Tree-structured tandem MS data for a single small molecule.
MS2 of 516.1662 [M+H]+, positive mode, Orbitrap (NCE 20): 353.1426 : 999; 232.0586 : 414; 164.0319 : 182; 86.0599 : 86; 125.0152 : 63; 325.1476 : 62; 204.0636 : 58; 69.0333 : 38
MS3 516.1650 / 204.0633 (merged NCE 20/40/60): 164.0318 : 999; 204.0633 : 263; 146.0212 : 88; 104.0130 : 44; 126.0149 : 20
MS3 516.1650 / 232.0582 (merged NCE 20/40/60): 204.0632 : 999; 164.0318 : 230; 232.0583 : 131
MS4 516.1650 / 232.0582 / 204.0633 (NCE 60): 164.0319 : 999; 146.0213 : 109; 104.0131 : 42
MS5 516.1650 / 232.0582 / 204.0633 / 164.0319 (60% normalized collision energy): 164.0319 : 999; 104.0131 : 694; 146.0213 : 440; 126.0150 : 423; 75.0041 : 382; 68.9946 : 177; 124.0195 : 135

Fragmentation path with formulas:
C27H26ClF3N3O2+, minus C18H17ClN2O gives C9H9F3NO+
C27H26ClF3N3O2+, minus C17H17ClN2 gives C10H9F3NO2+, minus CO gives C9H9F3NO+, minus C3H4 gives C6H5F3NO+
formula: C27H25ClF3N3O2
class: Phenylpropanoids and polyketides / Stilbenes
smiles: CC(NC(=O)C(C)(C)Oc1ccc(C(F)(F)F)cn1)C(Cc1ccc(Cl)cc1)c1cccc(C#N)c1
